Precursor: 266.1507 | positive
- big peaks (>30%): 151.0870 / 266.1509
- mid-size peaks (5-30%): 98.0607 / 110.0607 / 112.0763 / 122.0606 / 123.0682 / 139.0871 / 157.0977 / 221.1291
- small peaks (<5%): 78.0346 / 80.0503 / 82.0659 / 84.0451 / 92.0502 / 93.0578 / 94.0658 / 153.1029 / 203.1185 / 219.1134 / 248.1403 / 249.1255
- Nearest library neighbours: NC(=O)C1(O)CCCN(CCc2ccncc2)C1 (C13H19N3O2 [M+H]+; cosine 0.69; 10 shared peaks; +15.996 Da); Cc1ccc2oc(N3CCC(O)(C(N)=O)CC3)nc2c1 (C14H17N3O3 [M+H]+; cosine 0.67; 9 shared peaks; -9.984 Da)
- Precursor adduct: [M+H]+
- What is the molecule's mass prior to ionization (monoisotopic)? 265.1426
- Deduce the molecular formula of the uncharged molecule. C13H19N3O3
- Identify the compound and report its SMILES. c1(OC)ccnc(CN2CCC(O)(C(N)=O)CC2)c1
- Instrument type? Bruker timsTOF Pro 2
- Collision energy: 20/40/60 eV combined
- CCS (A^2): 158.8
